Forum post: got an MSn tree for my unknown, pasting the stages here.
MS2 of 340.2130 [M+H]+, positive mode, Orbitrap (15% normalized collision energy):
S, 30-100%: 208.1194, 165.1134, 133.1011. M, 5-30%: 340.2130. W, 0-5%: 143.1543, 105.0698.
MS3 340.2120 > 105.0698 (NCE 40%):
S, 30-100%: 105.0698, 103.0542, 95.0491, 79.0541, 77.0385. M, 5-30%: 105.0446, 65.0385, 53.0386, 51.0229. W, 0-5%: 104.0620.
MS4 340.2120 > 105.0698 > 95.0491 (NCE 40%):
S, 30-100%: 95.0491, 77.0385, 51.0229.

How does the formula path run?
C19H26N5O+ -(C11H17N5O)-> C8H9+
- So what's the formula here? C19H25N5O
- Suggested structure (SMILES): N(C(=O)N1CCN(c2cccnn2)CC1)C(CC)c1ccc(C)cc1
